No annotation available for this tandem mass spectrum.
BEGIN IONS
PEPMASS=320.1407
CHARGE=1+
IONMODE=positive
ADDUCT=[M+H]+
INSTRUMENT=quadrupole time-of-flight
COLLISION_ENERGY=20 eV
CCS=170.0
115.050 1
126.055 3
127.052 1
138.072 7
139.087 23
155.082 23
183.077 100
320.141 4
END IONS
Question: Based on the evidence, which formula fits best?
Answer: C16H18FN3O3
Question: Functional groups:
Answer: amide, imide, urea, benzene ring, aryl fluoride
Question: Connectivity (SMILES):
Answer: CN1CC(=O)N(CCCC(=O)N2CCc3cccc(F)c32)C1=O
